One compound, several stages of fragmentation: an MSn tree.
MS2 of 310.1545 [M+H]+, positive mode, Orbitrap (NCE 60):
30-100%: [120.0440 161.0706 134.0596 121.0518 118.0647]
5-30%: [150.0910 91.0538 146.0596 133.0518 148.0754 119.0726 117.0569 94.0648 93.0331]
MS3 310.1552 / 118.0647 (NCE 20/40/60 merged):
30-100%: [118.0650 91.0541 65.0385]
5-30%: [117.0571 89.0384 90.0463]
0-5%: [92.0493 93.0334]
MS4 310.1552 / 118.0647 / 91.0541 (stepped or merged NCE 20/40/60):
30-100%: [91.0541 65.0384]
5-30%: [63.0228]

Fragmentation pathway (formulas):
C18H20N3O2+, minus C10H12N2O2 gives C8H8N+, minus CHN gives C7H7+
{"formula": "C18H19N3O2", "smiles": "COc1ccccc1N1CCN(c2nc3ccccc3o2)CC1"}
